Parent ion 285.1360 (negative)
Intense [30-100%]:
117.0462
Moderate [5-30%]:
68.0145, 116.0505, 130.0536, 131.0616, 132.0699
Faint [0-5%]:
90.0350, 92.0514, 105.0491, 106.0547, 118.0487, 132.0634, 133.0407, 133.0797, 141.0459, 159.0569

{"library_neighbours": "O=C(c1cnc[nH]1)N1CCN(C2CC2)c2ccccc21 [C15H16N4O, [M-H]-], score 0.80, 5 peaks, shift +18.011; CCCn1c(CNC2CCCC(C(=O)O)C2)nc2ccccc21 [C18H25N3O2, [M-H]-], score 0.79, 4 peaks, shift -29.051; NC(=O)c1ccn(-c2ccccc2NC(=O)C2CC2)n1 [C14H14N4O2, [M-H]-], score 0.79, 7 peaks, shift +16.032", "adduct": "[M-H]-", "neutral_mass": "286.1430", "candidate_formulas": "C15H18N4O2 (+1.1 ppm), C8H18N10S (-1.3 ppm), C10H18F4N4O (+5.6 ppm); 24 CHNOPSFCl formulas within 10 ppm", "formula": "C15H18N4O2", "precursor_ion": "C15H17N4O2-", "groups": "amide; alcohol; benzene ring", "smiles": "CC1(C)CC1C(=O)Nc1ccc(-n2cc(CO)nn2)cc1", "name": "(1S)-N-{4-[4-(hydroxymethyl)-1H-1,2,3-triazol-1-yl]phenyl}-2,2-dimethylcyclopropane-1-carboxamide", "instrument": "Bruker timsTOF Pro 2", "collision_energy": "60 eV", "ccs": "177.8"}
